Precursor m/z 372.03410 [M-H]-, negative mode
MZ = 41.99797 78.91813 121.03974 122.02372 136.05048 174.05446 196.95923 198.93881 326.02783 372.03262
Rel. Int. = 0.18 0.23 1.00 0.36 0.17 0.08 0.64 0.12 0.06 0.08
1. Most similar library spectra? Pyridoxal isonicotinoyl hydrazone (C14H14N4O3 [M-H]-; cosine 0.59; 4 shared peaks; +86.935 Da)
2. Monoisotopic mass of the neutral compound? 373.0426
3. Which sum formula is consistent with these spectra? C17H16BrN3O2
4. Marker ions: 78.91813 = bromide, 41.99797 = cyanate
5. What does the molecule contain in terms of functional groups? amide, alcohol, benzene ring, pyridine, aryl bromide
6. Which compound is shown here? 5-(4-bromophenyl)-3-ethyl-1-isonicotinoyl-4,5-dihydro-1H-pyrazol-5-ol
7. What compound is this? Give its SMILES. N1=C(CC)CC(O)(c2ccc(Br)cc2)N1C(=O)c1ccncc1
8. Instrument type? Orbitrap ID-X
9. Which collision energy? NCE 30%
